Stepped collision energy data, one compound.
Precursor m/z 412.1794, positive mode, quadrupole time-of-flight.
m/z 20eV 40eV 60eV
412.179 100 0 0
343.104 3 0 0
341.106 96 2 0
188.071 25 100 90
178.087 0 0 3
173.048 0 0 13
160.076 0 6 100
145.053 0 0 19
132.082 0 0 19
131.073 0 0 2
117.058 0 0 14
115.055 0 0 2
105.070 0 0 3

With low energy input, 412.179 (C23H27ClN3O2+) is the prominent product ion; with high energy input, 160.076 (C10H10NO+) is.
1. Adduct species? [M+H]+
2. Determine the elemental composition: C23H26ClN3O2
3. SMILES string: c12ccc(C(=O)NCC(c3ccccc3Cl)N3CCCC3)cc1NC(=O)C2(C)C
